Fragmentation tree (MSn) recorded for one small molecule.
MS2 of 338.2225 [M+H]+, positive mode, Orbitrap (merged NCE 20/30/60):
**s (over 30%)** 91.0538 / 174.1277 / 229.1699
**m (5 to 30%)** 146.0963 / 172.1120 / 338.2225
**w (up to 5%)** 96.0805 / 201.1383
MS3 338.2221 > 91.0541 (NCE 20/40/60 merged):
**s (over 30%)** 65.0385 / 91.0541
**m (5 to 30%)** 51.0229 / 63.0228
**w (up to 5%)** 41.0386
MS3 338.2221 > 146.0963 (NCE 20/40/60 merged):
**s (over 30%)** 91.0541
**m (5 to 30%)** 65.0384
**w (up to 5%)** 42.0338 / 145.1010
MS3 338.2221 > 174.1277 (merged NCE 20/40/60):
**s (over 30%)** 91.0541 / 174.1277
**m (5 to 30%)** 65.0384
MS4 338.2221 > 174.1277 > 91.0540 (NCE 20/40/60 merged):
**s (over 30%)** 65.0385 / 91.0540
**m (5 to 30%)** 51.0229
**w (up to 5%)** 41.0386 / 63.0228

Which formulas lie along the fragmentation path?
C21H28N3O+ -(C14H21N3O)-> C7H7+
C21H28N3O+ -(C11H16N2O)-> C10H12N+
C21H28N3O+ -(C9H12N2O)-> C12H16N+ -(C5H9N)-> C7H7+
Top-ranked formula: C21H27N3O
In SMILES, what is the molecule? Cc1cc(OC2CN(C3CCN(Cc4ccccc4)CC3)C2)ccn1
